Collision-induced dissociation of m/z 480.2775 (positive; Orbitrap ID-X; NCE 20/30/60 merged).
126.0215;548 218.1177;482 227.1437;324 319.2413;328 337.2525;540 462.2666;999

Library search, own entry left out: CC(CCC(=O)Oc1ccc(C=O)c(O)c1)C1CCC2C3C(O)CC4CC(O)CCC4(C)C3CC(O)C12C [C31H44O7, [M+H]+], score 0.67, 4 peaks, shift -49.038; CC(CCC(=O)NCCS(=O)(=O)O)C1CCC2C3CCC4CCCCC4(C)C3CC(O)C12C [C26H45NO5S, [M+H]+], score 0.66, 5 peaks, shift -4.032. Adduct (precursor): [M+H-2H2O]+. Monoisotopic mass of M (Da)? 515.2917. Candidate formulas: C26H45NO7S (-0.6 ppm), C26H42FNO8 (+3.7 ppm), C28H47Cl2NO3 (-3.8 ppm); 71 CHNOPSFCl formulas within 5 ppm. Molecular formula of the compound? C26H45NO7S. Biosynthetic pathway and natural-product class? Terpenoids; Steroids; Cholane steroids. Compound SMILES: CC(CCC(=O)NCCS(=O)(=O)O)C1CCC2C3C(O)CC4CC(O)CCC4(C)C3CC(O)C12C. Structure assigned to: Taurocholic acid. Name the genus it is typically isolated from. Homo.
